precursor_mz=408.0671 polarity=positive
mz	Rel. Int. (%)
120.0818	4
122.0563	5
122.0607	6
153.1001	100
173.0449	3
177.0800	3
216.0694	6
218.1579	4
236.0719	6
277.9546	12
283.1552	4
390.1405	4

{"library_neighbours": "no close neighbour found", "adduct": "[M+Na]+", "formula": "C15H17ClFN5O2S", "fragments": "153.1001 C6H14N2NaO+, 122.0563 C5H9NNaO+", "name": "N-[5-(2-chloro-6-fluorophenyl)-1,3,4-thiadiazol-2-yl]-4-(2-hydroxyethyl)piperazine-1-carboxamide", "smiles": "C(O)CN1CCN(C(=O)Nc2nnc(-c3c(F)cccc3Cl)s2)CC1", "instrument": "Bruker timsTOF Pro 2", "collision_energy": "stepped 20/40/60 eV", "ccs": "190.3"}
